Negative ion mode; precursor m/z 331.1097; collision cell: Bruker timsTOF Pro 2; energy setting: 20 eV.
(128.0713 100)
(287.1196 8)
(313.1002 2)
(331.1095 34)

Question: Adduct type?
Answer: [M-H]-
Question: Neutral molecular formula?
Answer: C17H17FN2O4
Question: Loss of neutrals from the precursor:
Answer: CO2 (carbon dioxide) to 287.1196
Question: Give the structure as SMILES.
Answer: C1CCC(C(=O)O)N(C(=O)Cc2coc(-c3ccc(F)cc3)n2)C1
Question: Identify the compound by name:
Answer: 1-{2-[2-(4-fluorophenyl)-1,3-oxazol-4-yl]acetyl}piperidine-2-carboxylic acid
